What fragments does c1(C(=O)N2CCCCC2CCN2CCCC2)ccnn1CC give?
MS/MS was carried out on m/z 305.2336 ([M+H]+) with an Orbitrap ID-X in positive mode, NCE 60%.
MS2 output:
m/z: 84.081, 95.024, 123.056, 206.130, 234.162
rel_int: 3, 12, 100, 10, 7
label: C5H10N+, C4H3N2O+, C6H7N2O+, C11H16N3O+, C13H20N3O+
